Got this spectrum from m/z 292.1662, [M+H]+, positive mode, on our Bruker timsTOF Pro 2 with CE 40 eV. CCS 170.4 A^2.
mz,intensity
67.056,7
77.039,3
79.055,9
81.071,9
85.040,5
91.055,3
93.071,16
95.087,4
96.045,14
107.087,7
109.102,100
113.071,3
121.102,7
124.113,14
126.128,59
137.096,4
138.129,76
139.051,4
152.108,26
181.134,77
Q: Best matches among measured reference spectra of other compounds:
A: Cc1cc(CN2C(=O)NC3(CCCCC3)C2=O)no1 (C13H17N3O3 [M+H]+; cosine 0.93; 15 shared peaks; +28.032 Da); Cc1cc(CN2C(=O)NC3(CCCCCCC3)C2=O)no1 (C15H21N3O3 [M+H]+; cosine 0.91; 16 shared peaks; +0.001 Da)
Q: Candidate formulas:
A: C15H21N3O3 (+2.2 ppm), C13H23F2N3S (+2.9 ppm), C13H26NO4P (-3.5 ppm), C10H22ClN7O (+5.1 ppm); 14 CHNOPSFCl formulas within 10 ppm
Q: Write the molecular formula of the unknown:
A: C15H21N3O3
Q: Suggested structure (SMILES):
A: o1nc(CN2C(=O)NC3(CCC(CC)CC3)C2=O)cc1C
